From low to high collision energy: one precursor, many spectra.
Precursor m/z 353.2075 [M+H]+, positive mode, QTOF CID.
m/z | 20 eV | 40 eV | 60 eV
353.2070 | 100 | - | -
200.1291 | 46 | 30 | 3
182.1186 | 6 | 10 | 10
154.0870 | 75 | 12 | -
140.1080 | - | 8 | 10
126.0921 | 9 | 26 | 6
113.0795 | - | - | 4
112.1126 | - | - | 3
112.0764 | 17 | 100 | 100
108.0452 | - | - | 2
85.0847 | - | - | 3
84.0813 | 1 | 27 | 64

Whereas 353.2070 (C18H29N2O5+) is the most intense fragment under gentle conditions, 112.0764 (C6H10NO+) prevails under harsh ones.
- Give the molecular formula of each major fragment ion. 200.1291 C10H18NO3+; 154.0870 C8H12NO2+; 126.0921 C7H12NO+; 112.0764 C6H10NO+; 84.0813 C5H10N+
- Molecular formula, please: C18H28N2O5
- What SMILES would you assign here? COC(=O)C1CC2C(CCC(C)N2C(=O)C2CCCN(C(C)=O)C2)O1
